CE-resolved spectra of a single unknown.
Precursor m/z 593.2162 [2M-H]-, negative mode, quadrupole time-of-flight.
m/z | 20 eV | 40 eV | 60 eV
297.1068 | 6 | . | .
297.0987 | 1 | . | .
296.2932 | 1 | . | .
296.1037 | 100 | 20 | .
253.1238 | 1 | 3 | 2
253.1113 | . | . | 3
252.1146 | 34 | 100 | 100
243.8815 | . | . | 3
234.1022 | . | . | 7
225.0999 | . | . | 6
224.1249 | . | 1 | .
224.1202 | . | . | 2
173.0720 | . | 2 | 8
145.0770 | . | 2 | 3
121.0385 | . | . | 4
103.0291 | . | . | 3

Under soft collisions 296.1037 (C16H14N3O3-) leads; under hard collisions 252.1146 (C15H14N3O-) leads.
1. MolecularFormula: C16H15N3O3
2. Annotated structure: Cc1ccnc(NC(=O)c2cccc(C(=O)O)n2)c1C1CC1
3. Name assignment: 6-[(3-cyclopropyl-4-methylpyridin-2-yl)carbamoyl]pyridine-2-carboxylic acid
